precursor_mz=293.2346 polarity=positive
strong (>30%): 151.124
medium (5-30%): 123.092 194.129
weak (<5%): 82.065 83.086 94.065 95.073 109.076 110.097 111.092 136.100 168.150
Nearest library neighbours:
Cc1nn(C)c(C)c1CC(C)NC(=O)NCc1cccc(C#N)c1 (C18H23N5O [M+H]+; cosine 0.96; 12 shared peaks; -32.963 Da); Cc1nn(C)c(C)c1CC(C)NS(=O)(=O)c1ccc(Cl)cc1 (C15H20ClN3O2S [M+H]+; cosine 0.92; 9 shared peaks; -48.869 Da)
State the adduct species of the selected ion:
[M+H]+
Molecular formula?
C16H28N4O
Annotation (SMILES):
Cc1nn(C)c(C)c1CC(C)NC(=O)NC1CCCC1C
Which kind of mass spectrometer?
Bruker timsTOF Pro 2
Which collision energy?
40 eV
Collision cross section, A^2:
172.8
